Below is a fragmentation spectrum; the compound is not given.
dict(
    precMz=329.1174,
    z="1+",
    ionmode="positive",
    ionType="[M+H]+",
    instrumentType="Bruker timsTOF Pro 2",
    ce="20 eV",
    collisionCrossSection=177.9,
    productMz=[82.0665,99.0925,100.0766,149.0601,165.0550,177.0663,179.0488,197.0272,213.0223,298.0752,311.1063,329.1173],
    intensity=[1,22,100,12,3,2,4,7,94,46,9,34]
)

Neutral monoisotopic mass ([M+H]+): 329.1174 - 1.0073 = 328.1101 Da
67 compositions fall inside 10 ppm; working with C14H20N2O5S (+2.5 ppm; RDBE 6).
Interpreting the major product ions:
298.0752 C13H16NO5S+, loss of methylamine (CH5N)
213.0223 C9H9O4S+, loss of C5H12N2O
149.0601 C9H9O2+, loss of C5H12N2O3S
100.0766 C5H10NO+, loss of C9H11NO4S
99.0925 C5H11N2+, loss of C9H10O5S
Assign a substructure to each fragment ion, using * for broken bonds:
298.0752 *C(=O)CCCNS(=O)(=O)c1ccc2c(c1)OCCCO2
213.0223 *S(=O)(=O)c1ccc2c(c1)OCCCO2
149.0601 *c1ccc2c(c1)OCCCO2
100.0766 *CCCC(=O)NC
The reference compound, CNC(=O)CCCNS(=O)(=O)c1ccc2c(c1)OCCCO2, has the formula C14H20N2O5S.
Isomers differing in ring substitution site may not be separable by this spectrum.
